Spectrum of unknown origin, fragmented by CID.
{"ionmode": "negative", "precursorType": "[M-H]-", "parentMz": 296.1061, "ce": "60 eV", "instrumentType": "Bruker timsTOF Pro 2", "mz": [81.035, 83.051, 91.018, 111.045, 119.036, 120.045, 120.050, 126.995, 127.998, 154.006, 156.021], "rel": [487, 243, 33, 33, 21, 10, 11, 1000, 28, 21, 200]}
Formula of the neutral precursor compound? C15H20ClNO3
2D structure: CCOc1cc(Cl)ccc1CNC(=O)C1(O)CCCC1
